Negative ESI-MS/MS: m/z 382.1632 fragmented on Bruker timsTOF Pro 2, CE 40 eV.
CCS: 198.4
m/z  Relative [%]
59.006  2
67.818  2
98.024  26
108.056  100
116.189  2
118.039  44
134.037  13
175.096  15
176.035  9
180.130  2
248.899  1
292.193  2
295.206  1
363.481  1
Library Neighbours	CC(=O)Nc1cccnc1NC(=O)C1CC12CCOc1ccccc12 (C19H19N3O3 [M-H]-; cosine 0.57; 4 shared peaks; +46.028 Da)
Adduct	[M+HCOO]-
Neutral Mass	337.1651
Candidate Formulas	C17H19N7O (-0.3 ppm), C16H32ClNS2 (-4.4 ppm), C16H26ClF2NO2 (+8.9 ppm); 35 CHNOPSFCl formulas within 10 ppm
Formula	C17H19N7O
Fragments	118.039 C6H4N3-, 108.056 C5H6N3-
Groups	amide, pyridine, pyrrolidine
Smiles	O=C(c1ccc2nncn2c1)N1CCCC1Cn1cc(C2CC2)nn1
Name	4-cyclopropyl-1-{[(2S)-1-{[1,2,4]triazolo[4,3-a]pyridine-6-carbonyl}pyrrolidin-2-yl]methyl}-1H-1,2,3-triazole
